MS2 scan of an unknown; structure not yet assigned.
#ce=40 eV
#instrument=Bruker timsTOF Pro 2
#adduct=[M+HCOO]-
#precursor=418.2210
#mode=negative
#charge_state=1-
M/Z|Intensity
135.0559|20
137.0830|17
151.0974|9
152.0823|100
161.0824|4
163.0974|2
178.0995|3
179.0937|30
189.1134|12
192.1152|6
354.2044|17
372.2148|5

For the [M+HCOO]- case the neutral comes to 418.2210 - 44.9982 = 373.2228 Da.
Taking C18H27N7O2 from the 39 candidates at 10 ppm (+0.5 ppm error, RDBE 9).
Annotated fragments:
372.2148 C18H26N7O2-, loss of formic acid from the adduct (CH2O2)
354.2044 C18H24N7O-, loss of CH4O3
192.1152 C10H14N3O-, loss of C9H14N4O3
179.0937 C8H11N4O-, loss of C11H17N3O3
152.0823 C7H10N3O-, loss of C12H18N4O3
137.0830 C6H9N4-, loss of C13H19N3O4
135.0559 C7H7N2O-, loss of C12H21N5O3
Likely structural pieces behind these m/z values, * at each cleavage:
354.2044 *C1CC(CNC(=O)CCc2nccn2C)N(c2cc(N(C)C)ncn2)C1
192.1152 *CC(*)CNC(=O)CCc1nccn1C
179.0937 *C(O)CN(*)c1cc(N(C)C)ncn1
152.0823 *NC(=O)CCc1nccn1C
The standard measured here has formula C18H27N7O2 and structure CN(C)c1cc(N2CC(O)CC2CNC(=O)CCc2nccn2C)ncn1.
Stereochemistry: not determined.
